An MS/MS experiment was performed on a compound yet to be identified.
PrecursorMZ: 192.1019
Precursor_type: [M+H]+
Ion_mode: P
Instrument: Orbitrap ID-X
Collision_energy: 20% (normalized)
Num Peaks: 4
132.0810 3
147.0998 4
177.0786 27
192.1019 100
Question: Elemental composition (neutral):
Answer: C11H13NO2
Question: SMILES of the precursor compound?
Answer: CN1CCc2cc(CC(=O)O)ccc21
